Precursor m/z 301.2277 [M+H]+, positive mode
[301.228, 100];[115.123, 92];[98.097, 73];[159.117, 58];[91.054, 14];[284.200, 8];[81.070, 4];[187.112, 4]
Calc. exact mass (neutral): 300.2202. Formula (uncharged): C19H28N2O. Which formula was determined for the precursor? C19H29N2O+. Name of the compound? 2-methyl-1-(4-phenylcyclohexanecarbonyl)piperidin-4-amine. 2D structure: CC1CC(N)CCN1C(=O)C1CCC(c2ccccc2)CC1. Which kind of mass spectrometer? Bruker timsTOF Pro 2. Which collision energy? 20 eV. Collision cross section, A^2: 180.8.
